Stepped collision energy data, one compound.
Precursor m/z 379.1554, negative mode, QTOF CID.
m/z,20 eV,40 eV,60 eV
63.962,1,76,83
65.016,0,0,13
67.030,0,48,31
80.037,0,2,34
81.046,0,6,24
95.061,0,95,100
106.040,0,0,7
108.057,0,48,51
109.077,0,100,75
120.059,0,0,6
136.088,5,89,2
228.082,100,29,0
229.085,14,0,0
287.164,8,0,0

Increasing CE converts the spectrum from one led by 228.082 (C9H14N3O2S-) to one led by 95.061 (C5H7N2-).
1. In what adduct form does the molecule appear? [M-H]-
2. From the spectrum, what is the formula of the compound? C16H24N6O3S
3. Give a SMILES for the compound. CCn1cc(C2CS(=O)(=O)CCN2C(=O)NCCCn2cccn2)cn1
